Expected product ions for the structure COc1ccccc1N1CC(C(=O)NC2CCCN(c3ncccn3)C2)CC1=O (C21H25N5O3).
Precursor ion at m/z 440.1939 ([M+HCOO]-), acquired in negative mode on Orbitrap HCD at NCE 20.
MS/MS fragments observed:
Abundant:
44.9979 / 259.1201
Less abundant:
61.9881
